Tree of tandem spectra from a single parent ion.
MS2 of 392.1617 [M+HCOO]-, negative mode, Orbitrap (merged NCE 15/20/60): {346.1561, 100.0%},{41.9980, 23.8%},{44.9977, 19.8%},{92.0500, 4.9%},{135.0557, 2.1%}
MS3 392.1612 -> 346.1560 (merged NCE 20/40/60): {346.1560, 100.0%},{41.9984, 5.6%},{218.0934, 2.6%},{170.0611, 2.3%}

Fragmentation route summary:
C22H22N3O4- -(CH2O2)-> C21H20N3O2-
formula: C21H21N3O2
smiles: c1cc(C)ncc1C(=O)NCCCNC(=O)c1cccc2ccccc12
